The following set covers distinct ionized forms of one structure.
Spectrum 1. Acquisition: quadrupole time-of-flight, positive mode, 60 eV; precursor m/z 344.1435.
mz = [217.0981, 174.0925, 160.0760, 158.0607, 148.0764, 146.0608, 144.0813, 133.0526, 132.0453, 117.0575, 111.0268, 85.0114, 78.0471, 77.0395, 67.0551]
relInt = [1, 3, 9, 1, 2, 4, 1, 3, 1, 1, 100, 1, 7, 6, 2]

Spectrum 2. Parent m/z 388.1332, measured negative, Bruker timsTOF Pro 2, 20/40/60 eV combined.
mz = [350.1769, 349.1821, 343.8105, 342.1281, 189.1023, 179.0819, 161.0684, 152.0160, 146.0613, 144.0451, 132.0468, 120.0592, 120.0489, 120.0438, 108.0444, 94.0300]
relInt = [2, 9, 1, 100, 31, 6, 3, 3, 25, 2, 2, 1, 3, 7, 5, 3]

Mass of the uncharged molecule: 343.1362 from 344.1435 as [M+H]+; 343.1350 from 388.1332 as [M+HCOO]-.
So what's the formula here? C18H21N3O2S. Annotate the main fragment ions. from the [M+H]+ precursor, 160.0760 C10H10NO+, 146.0608 C9H8NO+, 111.0268 C6H7S+, 78.0471 C6H6+, 77.0395 C6H5+. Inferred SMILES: s1cc(C)cc1CNC(=O)N1CC2CC(C1)c1cccc(=O)n1C2.
